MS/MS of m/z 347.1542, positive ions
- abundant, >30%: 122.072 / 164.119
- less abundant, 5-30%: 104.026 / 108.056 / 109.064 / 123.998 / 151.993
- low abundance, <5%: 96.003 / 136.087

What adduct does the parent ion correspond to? [M+H]+. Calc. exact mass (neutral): 346.1463. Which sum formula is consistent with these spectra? C17H22N4O2S. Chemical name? 4-methanesulfinyl-N-(2-{5H,6H,7H,8H,9H-[1,2,4]triazolo[4,3-a]azepin-3-yl}ethyl)benzamide. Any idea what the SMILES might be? CS(=O)c1ccc(C(=O)NCCc2nnc3n2CCCCC3)cc1. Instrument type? Bruker timsTOF Pro 2. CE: 60 eV. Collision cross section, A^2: 190.2.
